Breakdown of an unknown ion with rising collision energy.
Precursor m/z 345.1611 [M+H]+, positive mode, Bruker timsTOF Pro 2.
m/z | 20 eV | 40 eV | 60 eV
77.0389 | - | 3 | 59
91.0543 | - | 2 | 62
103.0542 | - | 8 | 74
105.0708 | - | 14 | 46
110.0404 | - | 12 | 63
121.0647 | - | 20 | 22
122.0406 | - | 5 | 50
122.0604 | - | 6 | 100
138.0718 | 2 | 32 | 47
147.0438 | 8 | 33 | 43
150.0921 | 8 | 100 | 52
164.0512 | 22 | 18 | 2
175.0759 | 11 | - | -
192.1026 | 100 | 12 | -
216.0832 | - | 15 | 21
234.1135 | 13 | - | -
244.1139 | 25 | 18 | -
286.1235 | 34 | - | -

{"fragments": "286.1235 C17H17FNO2+, 244.1139 C15H15FNO+, 234.1135 C13H16NO3+, 164.0512 C9H7FNO+, 147.0438 C9H7O2+, 138.0718 C8H9FN+, 122.0604 C7H8NO+, 122.0406 C7H5FN+", "formula": "C19H21FN2O3", "smiles": "c1ccc(OCC)c(C(CC(=O)Nc2ccccc2F)NC(C)=O)c1"}
